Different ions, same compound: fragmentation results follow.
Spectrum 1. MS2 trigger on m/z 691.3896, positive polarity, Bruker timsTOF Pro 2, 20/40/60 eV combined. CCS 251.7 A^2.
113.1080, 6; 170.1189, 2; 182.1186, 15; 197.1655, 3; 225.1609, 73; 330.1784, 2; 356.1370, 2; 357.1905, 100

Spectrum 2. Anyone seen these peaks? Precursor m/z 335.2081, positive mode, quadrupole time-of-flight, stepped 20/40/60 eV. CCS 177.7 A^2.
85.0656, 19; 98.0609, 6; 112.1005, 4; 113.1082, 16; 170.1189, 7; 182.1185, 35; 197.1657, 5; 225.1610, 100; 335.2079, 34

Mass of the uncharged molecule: 334.2002 from 691.3896 as [2M+Na]+, 334.2008 from 335.2081 as [M+H]+.
{"formula": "C17H26N4O3", "fragments": "from the [2M+Na]+ precursor, 357.1905 C17H26N4NaO3+; 182.1186 C10H16NO2+; 113.1080 C6H13N2+", "smiles": "C1CCN(C(=O)C2OCCC2C)CCN1Cc1noc(C2CC2)n1"}
